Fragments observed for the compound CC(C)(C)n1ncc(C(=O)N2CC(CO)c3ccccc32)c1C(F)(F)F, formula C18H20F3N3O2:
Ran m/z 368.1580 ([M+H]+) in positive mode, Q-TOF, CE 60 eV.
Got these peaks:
S [>30%] at m/z 163.012 / 132.081 / 117.058.
M [5-30%] at m/z 240.058 / 143.006 / 130.066 / 115.055 / 87.005.
W [<5%] at m/z 241.065 / 179.062 / 115.995 / 105.070.
CCS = 178.9
